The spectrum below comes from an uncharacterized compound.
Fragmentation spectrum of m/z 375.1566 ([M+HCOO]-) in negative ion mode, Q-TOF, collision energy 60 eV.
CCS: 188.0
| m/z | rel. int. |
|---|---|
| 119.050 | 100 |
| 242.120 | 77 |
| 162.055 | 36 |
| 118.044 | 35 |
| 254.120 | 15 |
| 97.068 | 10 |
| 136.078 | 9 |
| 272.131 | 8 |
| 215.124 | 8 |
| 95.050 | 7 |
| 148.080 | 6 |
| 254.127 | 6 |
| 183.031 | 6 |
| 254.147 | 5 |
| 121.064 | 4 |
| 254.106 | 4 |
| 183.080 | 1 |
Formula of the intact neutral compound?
C18H22N2O4
Putative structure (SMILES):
N1(C(=O)c2ccc3c(c2)CCO3)CC2COCCC2(C(=O)NC)C1
